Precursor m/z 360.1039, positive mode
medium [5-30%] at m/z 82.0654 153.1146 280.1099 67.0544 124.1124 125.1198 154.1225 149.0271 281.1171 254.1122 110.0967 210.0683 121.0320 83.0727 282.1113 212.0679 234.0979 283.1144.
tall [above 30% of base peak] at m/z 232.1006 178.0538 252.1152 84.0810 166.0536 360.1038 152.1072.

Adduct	[M+H]+
Formula	C16H22ClNO4S
Precursor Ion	C16H23ClNO4S+
Fragments	252.1152 C14H19ClNO+, 232.1006 C10H18NO3S+, 178.0538 C6H12NO3S+, 166.0536 C5H12NO3S+, 153.1146 C9H15NO+, 152.1072 C9H14NO+, 84.0810 C5H10N+, 82.0654 C5H8N+
Smiles	C1CN(C(=O)C(C)(C)S(C)(=O)=O)CCC1Oc1ccccc1Cl
Instrument	Bruker timsTOF Pro 2
Collision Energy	stepped 20/40/60 eV
Ccs	179.8
